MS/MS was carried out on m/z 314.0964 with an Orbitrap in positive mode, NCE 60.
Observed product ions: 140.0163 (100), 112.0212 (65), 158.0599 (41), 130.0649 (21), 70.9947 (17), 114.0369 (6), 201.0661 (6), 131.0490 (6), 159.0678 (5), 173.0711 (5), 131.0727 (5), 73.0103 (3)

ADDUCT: [M+H]+
PRECURSOR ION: C16H16N3O2S+
FORMULA: C16H15N3O2S
GROUPS: amide; pyridine; furan; thiazole
SMILES: c1(C(=O)NCc2ccc(-c3ccco3)nc2)sc(C)nc1C
